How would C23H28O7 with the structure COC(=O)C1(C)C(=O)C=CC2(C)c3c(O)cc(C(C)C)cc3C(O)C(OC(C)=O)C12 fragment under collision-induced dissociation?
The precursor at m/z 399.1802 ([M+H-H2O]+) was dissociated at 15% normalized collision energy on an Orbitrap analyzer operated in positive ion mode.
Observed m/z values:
# small peaks, ≤ 5 %
209.0972 [C15H13O+] / 211.1123 [C15H15O+] / 239.1434 [C17H19O+] / 265.1227 [C18H17O2+] / 283.1338 [C18H19O3+] / 321.1492 [C21H21O3+] / 343.1543 [C20H23O5+]
# mid-size peaks, 5–30 %
225.1280 [C16H17O+] / 237.0914 [C16H13O2+] / 251.1434 [C18H19O+] / 265.0865 [C17H13O3+] / 269.1542 [C18H21O2+] / 307.1335 [C20H19O3+] / 311.1648 [C20H23O3+] / 357.1697 [C21H25O5+]
# big peaks, > 30 %
279.1388 [C19H19O2+] / 297.1492 [C19H21O3+] / 325.1441 [C20H21O4+] / 339.1595 [C21H23O4+]
